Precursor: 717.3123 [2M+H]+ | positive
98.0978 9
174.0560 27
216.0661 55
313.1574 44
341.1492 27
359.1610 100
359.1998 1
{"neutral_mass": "358.1529", "formula": "C19H22N2O5", "name": "1-[3-(5-methyl-1,3-dioxo-2,3-dihydro-1H-isoindol-2-yl)propanamido]cyclohexane-1-carboxylic acid", "smiles": "Cc1ccc2c(c1)C(=O)N(CCC(=O)NC1(C(=O)O)CCCCC1)C2=O", "instrument": "Bruker timsTOF Pro 2", "collision_energy": "20/40/60 eV combined", "ccs": "262.3"}
